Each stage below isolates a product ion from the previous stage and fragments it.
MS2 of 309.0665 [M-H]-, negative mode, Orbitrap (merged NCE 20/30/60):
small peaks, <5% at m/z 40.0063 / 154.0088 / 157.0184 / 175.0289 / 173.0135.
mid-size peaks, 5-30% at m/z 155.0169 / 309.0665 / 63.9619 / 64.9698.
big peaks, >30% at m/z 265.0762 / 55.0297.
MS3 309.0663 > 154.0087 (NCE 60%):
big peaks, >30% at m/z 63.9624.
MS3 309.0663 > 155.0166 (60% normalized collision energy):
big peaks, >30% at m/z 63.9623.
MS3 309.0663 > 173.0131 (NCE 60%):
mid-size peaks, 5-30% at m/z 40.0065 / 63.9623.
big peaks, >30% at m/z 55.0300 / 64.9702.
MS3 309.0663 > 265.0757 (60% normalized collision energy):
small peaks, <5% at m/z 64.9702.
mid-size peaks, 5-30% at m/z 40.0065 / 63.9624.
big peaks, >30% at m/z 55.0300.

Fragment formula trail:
C12H13N4O4S- -(C5H6N4O2)-> C7H7O2S-
C12H13N4O4S- -(C8H8O2)-> C4H5N4O2S-
C12H13N4O4S- -(CO2)-> C11H13N4O2S-
{"formula": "C12H14N4O4S", "smiles": "Cc1cc(S(=O)(=O)NCc2nncn2C)ccc1C(=O)O"}
